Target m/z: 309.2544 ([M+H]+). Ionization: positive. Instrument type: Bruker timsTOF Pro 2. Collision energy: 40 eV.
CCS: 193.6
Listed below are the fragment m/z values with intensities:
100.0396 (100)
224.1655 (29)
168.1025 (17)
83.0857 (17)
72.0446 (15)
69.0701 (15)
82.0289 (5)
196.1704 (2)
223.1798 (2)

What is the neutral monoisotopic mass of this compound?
308.2464
Determine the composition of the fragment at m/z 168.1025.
C9H14NO2+
Candidate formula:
C18H32N2O2
Inferred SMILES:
O=C(CCC(=O)NC1CCCC1)NCCCC1CCCCC1
